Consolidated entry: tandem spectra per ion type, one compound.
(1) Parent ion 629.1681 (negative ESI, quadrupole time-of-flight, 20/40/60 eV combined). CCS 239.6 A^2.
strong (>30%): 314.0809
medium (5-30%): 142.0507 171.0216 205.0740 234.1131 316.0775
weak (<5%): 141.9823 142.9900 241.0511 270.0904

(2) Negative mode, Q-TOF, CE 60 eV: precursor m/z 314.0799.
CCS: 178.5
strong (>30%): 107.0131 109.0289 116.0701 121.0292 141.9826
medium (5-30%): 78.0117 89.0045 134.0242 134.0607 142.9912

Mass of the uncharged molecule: 315.0877 from 629.1681 as [2M-H]-; 315.0872 from 314.0799 as [M-H]-.
{"formula": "C14H18ClNO5", "fragments": "from the [2M-H]- precursor, 314.0809 C14H17ClNO5-; 234.1131 C13H16NO3-; 171.0216 C8H8ClO2-; 142.0507 C6H8NO3-", "smiles": "CCOc1cc(C(=O)NC(C(=O)O)C(C)C)cc(Cl)c1O"}
